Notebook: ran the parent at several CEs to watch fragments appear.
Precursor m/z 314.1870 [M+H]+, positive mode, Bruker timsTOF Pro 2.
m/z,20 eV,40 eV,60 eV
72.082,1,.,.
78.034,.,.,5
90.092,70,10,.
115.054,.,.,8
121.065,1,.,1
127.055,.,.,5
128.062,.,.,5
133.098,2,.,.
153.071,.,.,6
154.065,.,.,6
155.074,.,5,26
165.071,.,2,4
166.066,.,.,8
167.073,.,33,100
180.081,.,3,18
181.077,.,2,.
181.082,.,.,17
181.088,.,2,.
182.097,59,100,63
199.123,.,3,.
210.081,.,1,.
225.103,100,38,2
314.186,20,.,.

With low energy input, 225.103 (C14H13N2O+) is the prominent product ion; with high energy input, 167.073 (C12H9N+) is.
Label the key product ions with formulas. 225.103 C14H13N2O+, 182.097 C13H12N+, 180.081 C13H10N+, 167.073 C12H9N+, 155.074 C11H9N+, 90.092 C4H12NO+
Provide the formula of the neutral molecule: C18H23N3O2
Deduced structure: CCC(CO)NC(=O)NC(C)c1ccc(-c2cccnc2)cc1
